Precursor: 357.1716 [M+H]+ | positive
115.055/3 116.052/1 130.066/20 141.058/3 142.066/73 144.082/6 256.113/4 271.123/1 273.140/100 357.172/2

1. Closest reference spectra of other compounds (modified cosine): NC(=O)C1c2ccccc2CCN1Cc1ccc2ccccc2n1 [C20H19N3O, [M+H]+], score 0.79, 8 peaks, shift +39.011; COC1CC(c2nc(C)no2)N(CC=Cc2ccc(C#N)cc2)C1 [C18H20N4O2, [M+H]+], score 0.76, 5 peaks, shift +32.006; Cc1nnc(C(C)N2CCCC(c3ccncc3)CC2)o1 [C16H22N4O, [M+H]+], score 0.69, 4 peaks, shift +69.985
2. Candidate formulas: C22H20N4O (+1.7 ppm), C20H25N2O2P (-2.9 ppm), C12H21FN10S (-3.4 ppm), C19H24N4OS (-7.7 ppm), C14H27F2N2O4P (-9.3 ppm); 61 CHNOPSFCl formulas within 10 ppm
3. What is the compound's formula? C22H20N4O
4. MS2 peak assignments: 273.140 C19H17N2+; 256.113 C19H14N+; 144.082 C10H10N+; 142.066 C10H8N+; 130.066 C9H8N+; 115.055 C9H7+
5. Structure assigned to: 8-{[3-(5-methyl-1,3,4-oxadiazol-2-yl)-1,2,3,4-tetrahydroisoquinolin-2-yl]methyl}quinoline
6. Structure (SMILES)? Cc1nnc(C2Cc3ccccc3CN2Cc2cccc3cccnc23)o1
7. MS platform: Bruker timsTOF Pro 2
8. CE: 20/40/60 eV combined
9. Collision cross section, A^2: 181.6
